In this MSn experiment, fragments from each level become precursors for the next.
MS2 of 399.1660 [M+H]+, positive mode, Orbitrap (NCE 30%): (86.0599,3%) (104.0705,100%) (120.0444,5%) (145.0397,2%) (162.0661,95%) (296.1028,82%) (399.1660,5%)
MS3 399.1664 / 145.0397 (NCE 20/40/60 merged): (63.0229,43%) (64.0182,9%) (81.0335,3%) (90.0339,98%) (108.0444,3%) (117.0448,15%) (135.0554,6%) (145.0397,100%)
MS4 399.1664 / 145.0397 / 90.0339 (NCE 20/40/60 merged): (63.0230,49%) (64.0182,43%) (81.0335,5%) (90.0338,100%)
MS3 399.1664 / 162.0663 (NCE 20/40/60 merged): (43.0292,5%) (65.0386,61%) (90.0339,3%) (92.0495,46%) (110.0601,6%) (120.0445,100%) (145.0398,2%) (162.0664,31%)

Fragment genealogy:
C20H23N4O5+, minus C12H18N2O4 gives C8H5N2O+, minus C2HNO gives C6H4N+
C20H23N4O5+, minus C12H15NO4 gives C8H8N3O+
formula: C20H22N4O5
smiles: CN(C)C(=O)COC(=O)Cc1ccc(OC(=O)c2ccc(N=C(N)N)cc2)cc1
name: Camostat Mesilate
